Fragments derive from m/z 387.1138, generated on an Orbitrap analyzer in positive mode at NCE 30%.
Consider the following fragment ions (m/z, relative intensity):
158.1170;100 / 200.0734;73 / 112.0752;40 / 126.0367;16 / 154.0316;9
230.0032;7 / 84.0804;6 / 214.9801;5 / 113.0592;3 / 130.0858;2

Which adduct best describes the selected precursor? [M+H]+
Assign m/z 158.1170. C8H16NO2+
Molecular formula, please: C17H23ClN2O4S
Which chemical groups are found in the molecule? ester; methoxy; aniline nitrogen; benzene ring; piperidine; aryl chloride
Top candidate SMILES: C1(C(=O)OCC)CCN(C(=S)Nc2cc(OC)c(Cl)cc2OC)CC1
